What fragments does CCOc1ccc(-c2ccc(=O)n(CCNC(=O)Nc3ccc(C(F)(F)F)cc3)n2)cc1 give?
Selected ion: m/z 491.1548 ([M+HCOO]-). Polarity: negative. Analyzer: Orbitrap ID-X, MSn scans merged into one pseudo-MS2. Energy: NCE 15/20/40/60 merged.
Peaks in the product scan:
intense (> 30 %) | 160.0377
moderate (5–30 %) | 41.9983; 116.0268; 117.0346; 158.0372; 186.0431; 215.0822; 229.0584; 445.1484
faint (≤ 5 %) | 100.0193; 120.0255; 203.0429
